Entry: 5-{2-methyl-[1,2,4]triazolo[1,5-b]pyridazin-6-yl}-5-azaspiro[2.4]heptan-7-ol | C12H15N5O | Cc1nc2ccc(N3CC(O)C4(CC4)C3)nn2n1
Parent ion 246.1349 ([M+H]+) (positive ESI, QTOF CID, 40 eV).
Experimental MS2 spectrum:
ABUNDANT [30-100%]: 135.067,162.078
LESS ABUNDANT [5-30%]: 94.040,94.065,95.048,119.061,134.059,218.104,246.136
LOW ABUNDANCE [0-5%]: 92.050,108.056,112.076
CCS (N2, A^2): 157.7
